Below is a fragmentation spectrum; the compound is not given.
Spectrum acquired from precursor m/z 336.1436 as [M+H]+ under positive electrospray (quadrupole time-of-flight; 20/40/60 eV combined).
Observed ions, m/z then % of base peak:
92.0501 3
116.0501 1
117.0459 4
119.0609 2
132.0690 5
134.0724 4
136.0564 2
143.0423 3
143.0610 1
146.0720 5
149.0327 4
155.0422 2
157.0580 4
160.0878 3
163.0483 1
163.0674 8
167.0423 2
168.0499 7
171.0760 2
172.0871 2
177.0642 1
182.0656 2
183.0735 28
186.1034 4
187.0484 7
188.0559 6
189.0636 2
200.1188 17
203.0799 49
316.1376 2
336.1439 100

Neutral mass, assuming [M+H]+: 336.1436 - 1.0073 = 335.1363 Da.
Mass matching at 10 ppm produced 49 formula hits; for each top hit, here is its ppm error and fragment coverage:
C11H22N5O5P +1.4 ppm, 89%
C16H16F3N5 +1.6 ppm, 97%
C13H17F4N5O -1.8 ppm, 86%
C10H18FN7O5 +2.9 ppm, 89%
With C16H16F3N5, the peak at m/z 316.1376 becomes C16H16F2N5+; with C11H22N5O5P it stays unassigned.
Most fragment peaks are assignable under C16H16F3N5, so it is kept (+1.6 ppm, RDBE 10).
Reading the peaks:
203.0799 C9H10F3N2+, loss of C7H7N3
200.1188 C12H14N3+, loss of C4H3F3N2
187.0484 C8H6F3N2+, loss of C8H11N3
183.0735 C9H9F2N2+, loss of C7H8FN3
163.0674 C9H8FN2+, loss of C7H9F2N3
The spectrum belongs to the C16H16F3N5 compound N#Cc1c(C)ccnc1N1CCCC(c2ncc(C(F)(F)F)[nH]2)C1.
